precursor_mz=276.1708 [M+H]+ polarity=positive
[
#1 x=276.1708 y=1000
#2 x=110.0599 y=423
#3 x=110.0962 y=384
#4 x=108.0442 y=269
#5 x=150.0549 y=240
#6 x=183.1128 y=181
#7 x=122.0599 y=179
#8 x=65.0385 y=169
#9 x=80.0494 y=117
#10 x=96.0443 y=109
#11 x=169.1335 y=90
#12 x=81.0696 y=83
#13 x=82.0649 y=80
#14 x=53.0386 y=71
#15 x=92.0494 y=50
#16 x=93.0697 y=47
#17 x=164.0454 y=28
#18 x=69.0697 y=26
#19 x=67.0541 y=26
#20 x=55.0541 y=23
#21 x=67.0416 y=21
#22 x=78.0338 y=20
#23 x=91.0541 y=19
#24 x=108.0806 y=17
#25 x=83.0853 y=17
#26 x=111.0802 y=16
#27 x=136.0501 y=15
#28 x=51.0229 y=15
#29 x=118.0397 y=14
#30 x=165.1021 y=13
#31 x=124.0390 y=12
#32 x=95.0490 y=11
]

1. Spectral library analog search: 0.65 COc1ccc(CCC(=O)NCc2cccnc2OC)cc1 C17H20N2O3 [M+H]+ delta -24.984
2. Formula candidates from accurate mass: C15H21N3O2 (+0.5 ppm), C8H21N9S (-2.0 ppm), C12H22FN3O3 (-3.6 ppm); 4 CHNOPSFCl formulas within 5 ppm
3. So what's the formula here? C15H21N3O2
4. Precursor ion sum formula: C15H22N3O2+
5. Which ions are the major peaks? 183.1128 C9H15N2O2+, 150.0549 C8H8NO2+, 122.0599 C7H8NO+, 110.0962 C7H12N+, 110.0599 C6H8NO+, 108.0442 C6H6NO+, 80.0494 C5H6N+, 65.0385 C5H5+
6. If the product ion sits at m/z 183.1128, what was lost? C6H7N
7. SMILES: O=C(COCc1ccccn1)NC12CCCC1NCC2
8. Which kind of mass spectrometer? Orbitrap ID-X, MSn scans merged into one pseudo-MS2
9. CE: merged NCE 20/40/45/60
